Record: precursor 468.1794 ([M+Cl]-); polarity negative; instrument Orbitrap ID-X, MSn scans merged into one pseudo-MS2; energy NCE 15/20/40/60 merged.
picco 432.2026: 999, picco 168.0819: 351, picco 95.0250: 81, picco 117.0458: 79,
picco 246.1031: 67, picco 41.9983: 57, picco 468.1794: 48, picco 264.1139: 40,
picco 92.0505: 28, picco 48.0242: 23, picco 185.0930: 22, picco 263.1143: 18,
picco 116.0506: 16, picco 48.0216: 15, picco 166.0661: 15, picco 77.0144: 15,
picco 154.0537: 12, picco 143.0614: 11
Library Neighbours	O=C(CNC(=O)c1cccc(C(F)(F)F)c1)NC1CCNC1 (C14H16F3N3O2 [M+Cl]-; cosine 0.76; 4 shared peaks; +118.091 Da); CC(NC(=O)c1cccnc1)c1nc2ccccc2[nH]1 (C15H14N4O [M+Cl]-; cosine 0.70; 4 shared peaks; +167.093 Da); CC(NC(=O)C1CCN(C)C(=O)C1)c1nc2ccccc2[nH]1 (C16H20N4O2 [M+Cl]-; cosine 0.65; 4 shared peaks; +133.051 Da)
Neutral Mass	433.2114
Formula	C24H27N5O3
Neutral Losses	ClH (hydrogen chloride) to 432.2026
Rdbe	14
Smiles	O=C(CCCCCCNC(=O)c1cnc(N(c2ccccc2)c2ccccc2)nc1)NO
